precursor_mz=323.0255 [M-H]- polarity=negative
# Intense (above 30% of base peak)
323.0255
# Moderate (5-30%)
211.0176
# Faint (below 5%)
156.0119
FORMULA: C14H13ClN2O3S
SMILES: NS(=O)(=O)c1ccc(CNC(=O)c2ccccc2Cl)cc1
INSTRUMENT: Orbitrap ID-X
COLLISION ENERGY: NCE 20%
